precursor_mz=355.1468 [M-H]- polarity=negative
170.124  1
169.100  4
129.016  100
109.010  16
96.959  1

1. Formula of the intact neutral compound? C17H22F2N2O4
2. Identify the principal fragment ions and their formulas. 129.016 C6H3F2O-
3. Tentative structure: CC(Oc1cccc(F)c1F)C(=O)N1CCN(CCCC(=O)O)CC1
4. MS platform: Bruker timsTOF Pro 2
5. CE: 60 eV
6. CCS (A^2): 192.4
